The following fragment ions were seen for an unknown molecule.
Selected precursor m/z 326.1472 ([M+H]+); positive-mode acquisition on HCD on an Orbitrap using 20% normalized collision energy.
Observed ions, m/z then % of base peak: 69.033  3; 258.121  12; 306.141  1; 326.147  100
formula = C16H18F3N3O
smiles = O=C(C1CC1)N1CCC2CN(c3ccc(C(F)(F)F)cn3)CC21
